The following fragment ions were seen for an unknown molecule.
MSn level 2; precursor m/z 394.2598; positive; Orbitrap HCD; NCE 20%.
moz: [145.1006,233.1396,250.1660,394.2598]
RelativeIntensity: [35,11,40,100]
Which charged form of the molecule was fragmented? [M+H]+
Enter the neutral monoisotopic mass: 393.2529
Elemental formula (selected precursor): C23H32N5O+
Major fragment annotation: 250.1660 C12H20N5O+, 233.1396 C12H17N4O+, 145.1006 C11H13+
m/z 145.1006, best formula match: C11H13+
Assign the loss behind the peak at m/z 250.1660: C11H12
Chemical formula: C23H31N5O
Anyone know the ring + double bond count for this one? 11
Can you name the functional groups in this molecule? urea; benzene ring; piperidine; pyrimidine
Structure, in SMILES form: Cc1ccc2c(c1)C(NC(=O)NC1CCN(c3cc(C)nc(C)n3)CC1)CCC2
